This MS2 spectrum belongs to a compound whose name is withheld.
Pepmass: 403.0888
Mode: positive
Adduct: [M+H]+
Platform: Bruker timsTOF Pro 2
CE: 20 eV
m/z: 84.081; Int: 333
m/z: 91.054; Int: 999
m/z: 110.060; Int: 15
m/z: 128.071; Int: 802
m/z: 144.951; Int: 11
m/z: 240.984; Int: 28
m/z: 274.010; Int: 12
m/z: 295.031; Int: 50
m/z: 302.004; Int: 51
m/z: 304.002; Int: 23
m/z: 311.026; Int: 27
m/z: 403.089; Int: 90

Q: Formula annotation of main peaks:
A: 295.031 C13H12ClN2O2S+, 128.071 C6H10NO2+, 91.054 C7H7+, 84.081 C5H10N+
Q: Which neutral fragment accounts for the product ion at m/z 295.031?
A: C7H8O
Q: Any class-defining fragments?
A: 91.054 = benzyl/tropylium, 84.081 = tetrahydropyridinium (piperidine type)
Q: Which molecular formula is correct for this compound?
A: C20H19ClN2O3S
Q: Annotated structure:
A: O=C(c1cc(-c2ccc(Cl)s2)on1)N1CCC(OCc2ccccc2)CC1
